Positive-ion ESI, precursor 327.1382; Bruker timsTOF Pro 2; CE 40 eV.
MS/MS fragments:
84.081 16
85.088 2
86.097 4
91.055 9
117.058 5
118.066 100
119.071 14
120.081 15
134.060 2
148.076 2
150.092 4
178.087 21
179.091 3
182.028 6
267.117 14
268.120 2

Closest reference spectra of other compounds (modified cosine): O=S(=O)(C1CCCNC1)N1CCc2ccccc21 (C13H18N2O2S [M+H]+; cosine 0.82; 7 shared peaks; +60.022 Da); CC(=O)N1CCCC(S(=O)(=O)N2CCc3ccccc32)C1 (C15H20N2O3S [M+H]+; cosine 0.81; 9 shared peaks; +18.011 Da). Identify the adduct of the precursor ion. [M+H]+. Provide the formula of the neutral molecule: C15H22N2O4S. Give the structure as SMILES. COC(=O)CNc1ccc(C)c(S(=O)(=O)N2CCCCC2)c1. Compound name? methyl 2-{[4-methyl-3-(piperidine-1-sulfonyl)phenyl]amino}acetate.
